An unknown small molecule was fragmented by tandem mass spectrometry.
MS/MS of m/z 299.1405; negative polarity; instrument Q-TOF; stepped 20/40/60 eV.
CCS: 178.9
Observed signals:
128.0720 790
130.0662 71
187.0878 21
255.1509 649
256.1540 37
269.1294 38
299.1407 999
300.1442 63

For [M-H]- the neutral molecule weighs 299.1405 + 1.0073 = 300.1478.
With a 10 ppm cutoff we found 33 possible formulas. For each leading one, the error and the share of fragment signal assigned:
C9H22ClFN6O2 +0.3 ppm, 86%
C8H22FN6O3P +0.9 ppm, 92%
C17H20N2O3 +1.3 ppm, 94%
Candidate C17H20N2O3 preferred (+1.3 ppm, RDBE 9); candidates such as C8H22FN6O3P achieve the same coverage only with more heteroatom kinds.
Here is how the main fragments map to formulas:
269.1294 C16H17N2O2-, loss of formaldehyde (CH2O)
255.1509 C16H19N2O-, loss of carbon dioxide (CO2)
130.0662 C9H8N-, loss of C8H11NO3
128.0720 C6H10NO2-, loss of C11H9NO
Final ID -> Cc1cn(CC(=O)N2CCC(C)(C(=O)O)C2)c2ccccc12 | C17H20N2O3
